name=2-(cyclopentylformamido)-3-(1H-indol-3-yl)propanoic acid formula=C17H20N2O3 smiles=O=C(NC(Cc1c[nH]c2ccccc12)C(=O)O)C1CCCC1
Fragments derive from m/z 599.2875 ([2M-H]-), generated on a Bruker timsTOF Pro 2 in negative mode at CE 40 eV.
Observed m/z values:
Product m/z	height
170.082	0.10
203.083	0.02
255.150	0.02
299.141	1.00
